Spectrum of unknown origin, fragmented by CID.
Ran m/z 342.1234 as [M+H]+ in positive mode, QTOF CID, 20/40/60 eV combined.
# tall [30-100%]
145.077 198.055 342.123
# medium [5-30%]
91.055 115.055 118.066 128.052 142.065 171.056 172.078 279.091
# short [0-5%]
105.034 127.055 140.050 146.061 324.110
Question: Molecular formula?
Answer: C21H15N3O2
Question: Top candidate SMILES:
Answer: O=C(Nc1cnc2ccccc2c1)c1ccc(-c2ccccc2)[nH]c1=O
